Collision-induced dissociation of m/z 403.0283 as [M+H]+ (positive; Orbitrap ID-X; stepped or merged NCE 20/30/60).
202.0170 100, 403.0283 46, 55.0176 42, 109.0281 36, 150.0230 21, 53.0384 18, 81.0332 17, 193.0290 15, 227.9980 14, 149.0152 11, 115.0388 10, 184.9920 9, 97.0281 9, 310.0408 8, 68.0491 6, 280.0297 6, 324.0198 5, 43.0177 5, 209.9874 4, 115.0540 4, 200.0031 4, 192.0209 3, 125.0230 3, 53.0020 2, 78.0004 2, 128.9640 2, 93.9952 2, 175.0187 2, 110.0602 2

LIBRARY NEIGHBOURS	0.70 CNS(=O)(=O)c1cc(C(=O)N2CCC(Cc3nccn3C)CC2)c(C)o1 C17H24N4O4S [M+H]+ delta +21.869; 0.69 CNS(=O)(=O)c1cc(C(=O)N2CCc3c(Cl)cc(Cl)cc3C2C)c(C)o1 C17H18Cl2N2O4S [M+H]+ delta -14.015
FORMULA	C16H16Cl2N2O4S
SMILES	CNS(=O)(=O)c1cc(C(=O)N2CCc3c(Cl)cc(Cl)cc3C2)c(C)o1
